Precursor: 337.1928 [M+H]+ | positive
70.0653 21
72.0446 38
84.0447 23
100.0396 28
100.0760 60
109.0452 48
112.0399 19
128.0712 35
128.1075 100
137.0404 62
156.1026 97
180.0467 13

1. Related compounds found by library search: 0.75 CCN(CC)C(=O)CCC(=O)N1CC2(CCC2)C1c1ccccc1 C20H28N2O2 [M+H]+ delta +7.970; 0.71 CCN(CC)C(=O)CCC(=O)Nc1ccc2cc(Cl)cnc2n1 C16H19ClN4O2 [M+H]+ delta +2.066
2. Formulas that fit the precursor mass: C11H25FN8OS (-0.2 ppm), C18H25FN2O3 (+1.8 ppm), C13H29ClN6S (-2.3 ppm), C14H24N8S (+3.2 ppm), C18H28N2O2S (-4.8 ppm); 16 CHNOPSFCl formulas within 5 ppm
3. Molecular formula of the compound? C18H25FN2O3
4. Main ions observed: 156.1026 C8H14NO2+, 137.0404 C8H6FO+, 128.1075 C7H14NO+
5. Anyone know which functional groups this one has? amide; benzene ring; pyrrolidine; aryl fluoride
6. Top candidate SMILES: CCN(CC)C(=O)CCC(=O)N1CCC(Oc2cccc(F)c2)C1
7. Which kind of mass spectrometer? Orbitrap ID-X
8. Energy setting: NCE 60
